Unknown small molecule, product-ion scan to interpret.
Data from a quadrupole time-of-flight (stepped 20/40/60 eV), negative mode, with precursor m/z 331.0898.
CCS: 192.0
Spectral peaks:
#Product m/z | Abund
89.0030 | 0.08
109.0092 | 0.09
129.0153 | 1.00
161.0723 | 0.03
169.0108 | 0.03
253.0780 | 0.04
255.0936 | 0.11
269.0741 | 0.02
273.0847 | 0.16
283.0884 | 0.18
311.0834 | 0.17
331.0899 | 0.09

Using [M-H]-, the arithmetic 331.0898 + 1.0073 gives 332.0971 Da for M.
Mass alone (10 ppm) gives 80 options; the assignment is C17H14F2N2O3, error -0.5 ppm, RDBE 11.
Proposed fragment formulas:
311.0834 C17H12FN2O3-, loss of hydrogen fluoride (FH)
283.0884 C16H12FN2O2-, loss of CHFO
273.0847 C15H11F2N2O-, loss of C2H2O2
255.0936 C15H12FN2O-, loss of C2HFO2
253.0780 C15H10FN2O-, loss of C2H3FO2
129.0153 C6H3F2O-, loss of C11H10N2O2
109.0092 C6H2FO-, loss of C11H11FN2O2
89.0030 C6HO-, loss of C11H12F2N2O2
Pieces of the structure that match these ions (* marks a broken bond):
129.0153 *Oc1cc(F)ccc1F
The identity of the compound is O=C(COc1cc(F)ccc1F)Nc1ccc2c(c1)CCC(=O)N2, formula C17H14F2N2O3.
